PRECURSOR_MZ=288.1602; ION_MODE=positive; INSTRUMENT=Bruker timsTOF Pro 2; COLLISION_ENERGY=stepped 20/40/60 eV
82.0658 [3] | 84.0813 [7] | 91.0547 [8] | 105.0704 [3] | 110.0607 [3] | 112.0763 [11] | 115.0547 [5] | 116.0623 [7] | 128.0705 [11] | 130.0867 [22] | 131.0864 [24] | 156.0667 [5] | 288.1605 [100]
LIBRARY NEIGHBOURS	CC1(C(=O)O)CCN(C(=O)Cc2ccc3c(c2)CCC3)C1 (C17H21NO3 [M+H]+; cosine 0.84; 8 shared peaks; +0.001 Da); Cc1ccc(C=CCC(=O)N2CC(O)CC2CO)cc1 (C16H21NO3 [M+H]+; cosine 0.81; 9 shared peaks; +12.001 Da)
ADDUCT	[M+H]+
NEUTRAL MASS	287.1521
FORMULA	C17H21NO3
PRECURSOR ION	C17H22NO3+
FRAGMENTS	131.0864 C10H11+, 130.0867 C6H12NO2+, 128.0705 C6H10NO2+, 112.0763 C6H10NO+, 91.0547 C7H7+
SMILES	Cc1ccc(C=CCC(=O)N2CCC(C(=O)O)CC2)cc1
